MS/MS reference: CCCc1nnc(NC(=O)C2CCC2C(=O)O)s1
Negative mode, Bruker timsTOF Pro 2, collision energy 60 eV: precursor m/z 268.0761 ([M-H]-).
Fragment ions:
# Ion m/z  Intensity %
95.026  100
81.036  20
123.055  15
125.024  14
72.987  7
121.039  7
71.014  3
93.009  3
Collision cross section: 162.9
